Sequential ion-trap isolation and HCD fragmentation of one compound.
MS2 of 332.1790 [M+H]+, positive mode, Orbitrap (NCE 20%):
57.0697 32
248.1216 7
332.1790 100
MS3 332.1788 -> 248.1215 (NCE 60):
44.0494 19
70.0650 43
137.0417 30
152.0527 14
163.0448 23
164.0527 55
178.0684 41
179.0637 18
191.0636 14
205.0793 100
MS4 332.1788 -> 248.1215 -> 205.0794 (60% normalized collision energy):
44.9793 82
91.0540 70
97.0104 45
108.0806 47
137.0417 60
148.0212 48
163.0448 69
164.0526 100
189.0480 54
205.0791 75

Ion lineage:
C18H26N3OS+ -(C5H8O)-> C13H18N3S+ -(C2H5N)-> C11H13N2S+
{"formula": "C18H25N3OS", "smiles": "Cc1ccc(C)c2sc(N3CCN(C(=O)C(C)(C)C)CC3)nc12"}
